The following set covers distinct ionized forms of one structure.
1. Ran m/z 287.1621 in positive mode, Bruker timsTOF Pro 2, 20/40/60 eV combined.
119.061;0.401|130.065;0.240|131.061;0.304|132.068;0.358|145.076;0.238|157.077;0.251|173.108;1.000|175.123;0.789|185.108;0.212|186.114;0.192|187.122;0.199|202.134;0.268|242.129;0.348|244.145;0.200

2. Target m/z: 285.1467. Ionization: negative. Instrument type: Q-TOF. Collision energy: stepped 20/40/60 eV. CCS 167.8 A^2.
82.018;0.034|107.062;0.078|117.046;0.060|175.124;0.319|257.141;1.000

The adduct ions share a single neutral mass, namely 286.1548 from 287.1621 as [M+H]+, 286.1540 from 285.1467 as [M-H]-.
{"formula": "C14H18N6O", "fragments": "from the [M-H]- precursor, 175.124 C11H15N2-, 117.046 C7H5N2-, 107.062 C6H7N2-", "smiles": "O=C(Cn1cnnn1)Nc1ccccc1N1CCCCC1"}
